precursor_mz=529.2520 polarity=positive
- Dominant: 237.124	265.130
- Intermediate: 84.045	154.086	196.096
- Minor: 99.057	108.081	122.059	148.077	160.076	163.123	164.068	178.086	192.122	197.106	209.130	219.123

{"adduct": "[2M+H]+", "formula": "C12H16N4O3", "fragments": "265.130 C12H17N4O3+; 154.086 C8H12NO2+; 84.045 C4H6NO+", "rdbe": "7", "smiles": "Cn1cc(C(=O)N2CCC3(C(=O)O)CCCC23)nn1", "instrument": "Bruker timsTOF Pro 2", "collision_energy": "stepped 20/40/60 eV", "ccs": "216.9"}
